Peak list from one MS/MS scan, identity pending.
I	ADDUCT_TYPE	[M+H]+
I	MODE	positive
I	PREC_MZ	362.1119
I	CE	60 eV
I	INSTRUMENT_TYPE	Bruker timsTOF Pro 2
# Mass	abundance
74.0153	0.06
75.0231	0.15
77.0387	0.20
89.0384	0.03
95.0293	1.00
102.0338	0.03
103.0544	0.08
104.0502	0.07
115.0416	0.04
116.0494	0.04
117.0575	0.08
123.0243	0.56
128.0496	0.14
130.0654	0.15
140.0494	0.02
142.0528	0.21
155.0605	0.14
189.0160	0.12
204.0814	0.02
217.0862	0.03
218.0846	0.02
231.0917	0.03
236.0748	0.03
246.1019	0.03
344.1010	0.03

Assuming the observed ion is [M+H]+, M is 362.1119 - 1.0073 = 361.1046 Da.
10 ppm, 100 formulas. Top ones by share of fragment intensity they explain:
C13H12FN9O3 -0.2 ppm, 100%
C20H18ClF2NO +0.3 ppm, 100%
C11H14F3N9S +0.4 ppm, 99%
C19H18F2NO2P +0.8 ppm, 100%
C18H14F3N3O2 +2.2 ppm, 100%
Coverage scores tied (C18H14F3N3O2, C13H12FN9O3); formula set to C18H14F3N3O2 (+2.2 ppm, RDBE 12).
Explaining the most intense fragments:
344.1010 C18H13F3N3O+, loss of water (H2O)
189.0160 C8H4F3O2+, loss of C10H11N3
155.0605 C10H7N2+, loss of C8H8F3NO2
142.0528 C9H6N2+, loss of C9H9F3NO2
128.0496 C9H6N+, loss of C9H9F3N2O2
123.0243 C7H4FO+, loss of C11H11F2N3O
102.0338 C7H4N+, loss of C11H11F3N2O2
77.0387 C6H5+, loss of C12H10F3N3O2; phenyl
75.0231 C6H3+, loss of C12H12F3N3O2
Possible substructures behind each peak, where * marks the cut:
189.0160 *C(=O)c1ccccc1OC(F)(F)F
155.0605 *c1nn(-c2ccccc2)cc1C
142.0528 *c1cn(-c2ccccc2)nc1*
77.0387 *c1ccccc1
Formula C18H14F3N3O2 - structure n1c(NC(=O)c2ccccc2OC(F)(F)F)c(C)cn1-c1ccccc1.
